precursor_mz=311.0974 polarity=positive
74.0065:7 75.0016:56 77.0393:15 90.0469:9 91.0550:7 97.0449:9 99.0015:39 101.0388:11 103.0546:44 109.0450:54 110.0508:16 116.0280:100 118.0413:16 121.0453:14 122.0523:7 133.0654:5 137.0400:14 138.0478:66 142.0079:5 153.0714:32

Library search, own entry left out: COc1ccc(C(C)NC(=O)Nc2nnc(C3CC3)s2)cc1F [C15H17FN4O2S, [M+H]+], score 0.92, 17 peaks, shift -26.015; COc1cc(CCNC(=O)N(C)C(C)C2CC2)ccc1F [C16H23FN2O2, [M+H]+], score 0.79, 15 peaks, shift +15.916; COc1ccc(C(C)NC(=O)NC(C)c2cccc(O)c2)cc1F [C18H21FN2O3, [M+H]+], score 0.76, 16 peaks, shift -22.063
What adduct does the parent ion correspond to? [M+H]+
Best-fit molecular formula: C13H15FN4O2S
Canonical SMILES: c1c(C(C)NC(=O)Nc2nnc(C)s2)ccc(OC)c1F
MS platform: Bruker timsTOF Pro 2
Collision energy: 60 eV
Collision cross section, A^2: 172.6
